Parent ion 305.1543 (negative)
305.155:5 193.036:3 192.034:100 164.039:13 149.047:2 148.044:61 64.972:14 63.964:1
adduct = [M-H]-
candidate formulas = C13H26N2O4S (+0.8 ppm), C21H22O2 (-1.3 ppm), C9H19F5N6 (+8.0 ppm), C13H27ClN4S (-9.5 ppm); 25 CHNOPSFCl formulas within 10 ppm
formula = C13H26N2O4S
precursor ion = C13H25N2O4S-
fragments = 192.034 C6H10NO4S-, 148.044 C5H10NO2S-, 64.972 HO2S-
smiles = CCC(C)C(NS(=O)(=O)N(C)C1CCCCC1)C(=O)O
instrument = Bruker timsTOF Pro 2
collision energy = 20 eV
ccs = 170.5
